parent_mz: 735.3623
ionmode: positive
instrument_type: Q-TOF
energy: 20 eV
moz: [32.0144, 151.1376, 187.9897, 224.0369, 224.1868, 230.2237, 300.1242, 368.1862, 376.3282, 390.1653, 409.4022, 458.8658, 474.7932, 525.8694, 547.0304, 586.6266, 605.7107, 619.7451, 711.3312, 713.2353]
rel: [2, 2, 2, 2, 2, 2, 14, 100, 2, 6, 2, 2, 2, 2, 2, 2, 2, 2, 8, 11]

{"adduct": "[2M+H]+", "formula": "C22H25NO4", "fragments": "368.1862 C22H26NO4+, 300.1242 C17H18NO4+", "rdbe": "11", "smiles": "c1ccccc1C(OC1CCCC1)C(=O)NCCc1cccc(C(=O)O)c1"}
